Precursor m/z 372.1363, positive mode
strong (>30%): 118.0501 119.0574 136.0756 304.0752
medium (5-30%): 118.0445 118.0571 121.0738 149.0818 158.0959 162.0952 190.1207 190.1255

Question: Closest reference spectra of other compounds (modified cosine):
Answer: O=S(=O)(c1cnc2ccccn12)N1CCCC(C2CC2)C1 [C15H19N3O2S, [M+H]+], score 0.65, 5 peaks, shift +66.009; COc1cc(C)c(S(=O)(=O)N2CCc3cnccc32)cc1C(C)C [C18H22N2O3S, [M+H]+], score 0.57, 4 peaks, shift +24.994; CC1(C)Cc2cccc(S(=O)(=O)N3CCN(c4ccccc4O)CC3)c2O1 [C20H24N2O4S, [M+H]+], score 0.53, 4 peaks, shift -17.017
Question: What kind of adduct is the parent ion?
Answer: [M+Na]+
Question: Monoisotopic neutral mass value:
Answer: 349.1460
Question: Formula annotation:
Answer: C17H23N3O3S
Question: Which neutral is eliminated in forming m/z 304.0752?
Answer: C3H9Na
Question: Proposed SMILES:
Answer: c1(OC)ccc(N(C(C)C2CC2)S(=O)(=O)c2cn(C)c(C)n2)cc1
Question: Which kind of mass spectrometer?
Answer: Bruker timsTOF Pro 2
Question: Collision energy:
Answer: 40 eV
Question: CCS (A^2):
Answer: 185.8
